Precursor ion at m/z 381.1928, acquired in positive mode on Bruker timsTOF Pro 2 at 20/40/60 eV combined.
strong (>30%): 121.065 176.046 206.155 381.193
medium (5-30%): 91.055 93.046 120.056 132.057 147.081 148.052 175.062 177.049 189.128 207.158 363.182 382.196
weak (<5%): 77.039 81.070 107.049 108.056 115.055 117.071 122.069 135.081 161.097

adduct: [M+H]+
neutral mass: 380.1848
diagnostic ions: 91.055 = benzyl/tropylium; 77.039 = phenyl
formula: C21H24N4O3
rdbe: 12
groups: amide; phenol; methoxy; benzene ring; pyridine; pyrazole
smiles: COc1ccc(C2CCCCCN2C(=O)c2cnc3c(cnn3C)c2O)cc1
